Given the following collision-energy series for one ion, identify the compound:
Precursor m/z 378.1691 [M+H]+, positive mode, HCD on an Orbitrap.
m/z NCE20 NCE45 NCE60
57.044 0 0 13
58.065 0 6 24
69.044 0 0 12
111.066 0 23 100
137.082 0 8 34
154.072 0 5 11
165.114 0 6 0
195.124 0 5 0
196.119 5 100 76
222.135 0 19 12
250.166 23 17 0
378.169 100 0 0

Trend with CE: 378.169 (C18H25ClN5O2+) dominant early, 111.066 (C4H7N4+) dominant late.
- Note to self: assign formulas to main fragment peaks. 250.166 C12H20N5O+; 222.135 C10H16N5O+; 196.119 C8H14N5O+; 154.072 C5H8N5O+; 137.082 C6H9N4+; 111.066 C4H7N4+; 58.065 C3H8N+
- Elemental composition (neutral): C18H24ClN5O2
- Tentative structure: CC(C)NC(=O)c1nnc(N2CCC(Oc3ccccc3Cl)CC2)n1C
